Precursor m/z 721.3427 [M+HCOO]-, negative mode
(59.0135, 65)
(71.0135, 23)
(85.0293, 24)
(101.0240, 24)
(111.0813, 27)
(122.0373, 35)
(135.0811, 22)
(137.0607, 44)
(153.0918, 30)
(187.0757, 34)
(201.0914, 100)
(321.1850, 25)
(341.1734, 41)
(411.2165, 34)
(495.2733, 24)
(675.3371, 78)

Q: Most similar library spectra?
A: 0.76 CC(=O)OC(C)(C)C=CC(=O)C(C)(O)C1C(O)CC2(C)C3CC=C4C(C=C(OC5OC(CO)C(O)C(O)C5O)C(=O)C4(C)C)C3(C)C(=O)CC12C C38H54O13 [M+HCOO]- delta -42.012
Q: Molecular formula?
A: C36H52O12
Q: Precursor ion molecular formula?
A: C37H53O14-
Q: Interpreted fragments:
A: 675.3371 C36H51O12-, 411.2165 C25H31O5-, 341.1734 C21H25O4-, 201.0914 C13H13O2-, 187.0757 C12H11O2-, 137.0607 C8H9O2-, 122.0373 C7H6O2-, 59.0135 C2H3O2-
Q: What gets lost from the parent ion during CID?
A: CH2O2 (formic acid from the adduct) to 675.3371
Q: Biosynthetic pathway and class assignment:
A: Terpenoids > Triterpenoids > Cucurbitane triterpenoids
Q: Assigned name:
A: Cucurbitacine I glucoside
Q: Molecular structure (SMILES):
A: CC(C)(O)C=CC(=O)C(C)(O)C1C(O)CC2(C)C3CC=C4C(C=C(OC5OC(CO)C(O)C(O)C5O)C(=O)C4(C)C)C3(C)C(=O)CC12C
Q: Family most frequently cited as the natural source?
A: Cucurbitaceae
Q: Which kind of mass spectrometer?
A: Orbitrap ID-X, MSn scans merged into one pseudo-MS2
Q: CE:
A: NCE 20/30/40/60 merged
